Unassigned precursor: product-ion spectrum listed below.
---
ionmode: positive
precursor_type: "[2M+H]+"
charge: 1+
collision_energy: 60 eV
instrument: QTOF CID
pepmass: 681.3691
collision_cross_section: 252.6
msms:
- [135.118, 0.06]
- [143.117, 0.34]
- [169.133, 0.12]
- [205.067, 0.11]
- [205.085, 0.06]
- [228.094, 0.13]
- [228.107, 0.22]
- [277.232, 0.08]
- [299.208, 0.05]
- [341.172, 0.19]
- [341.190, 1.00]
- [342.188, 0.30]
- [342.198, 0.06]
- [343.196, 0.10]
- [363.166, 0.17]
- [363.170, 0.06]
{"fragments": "169.133 C9H17N2O+, 143.117 C7H15N2O+, 135.118 C10H15+", "formula": "C17H28N2O3S", "rdbe": "5", "groups": "amide, sulfonamide, piperidine", "smiles": "CC1(C)C2CCC13CS(=O)(=O)N(CC(=O)N1CCCCC1)C3C2"}
